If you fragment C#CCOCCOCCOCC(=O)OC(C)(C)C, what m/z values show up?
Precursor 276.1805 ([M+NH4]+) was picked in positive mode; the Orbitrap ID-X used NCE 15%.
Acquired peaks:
45.033:5
73.028:2
101.059:32
103.039:50
113.059:100
157.085:11
203.091:83
